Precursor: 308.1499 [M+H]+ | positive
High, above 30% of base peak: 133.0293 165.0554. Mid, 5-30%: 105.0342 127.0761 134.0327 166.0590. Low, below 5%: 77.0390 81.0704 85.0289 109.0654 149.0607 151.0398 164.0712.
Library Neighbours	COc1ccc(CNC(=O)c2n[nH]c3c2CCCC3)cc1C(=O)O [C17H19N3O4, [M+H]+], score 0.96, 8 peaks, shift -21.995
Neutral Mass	307.1420
Candidate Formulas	C9H18F5N5O (-1.7 ppm), C16H21NO5 (+2.1 ppm), C11H22ClN5O3 (+4.9 ppm), C15H22N3O2P (-7.6 ppm), C9H21F4N5S (-9.0 ppm); 23 CHNOPSFCl formulas within 10 ppm
Formula	C16H21NO5
Fragments	165.0554 C9H9O3+, 133.0293 C8H5O2+, 127.0761 C7H11O2+, 105.0342 C7H5O+, 85.0289 C4H5O2+, 77.0390 C6H5+
Smiles	COc1ccc(CNC(=O)CCC2CCCO2)cc1C(=O)O
Instrument	Bruker timsTOF Pro 2
Collision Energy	40 eV
Ccs	172.1
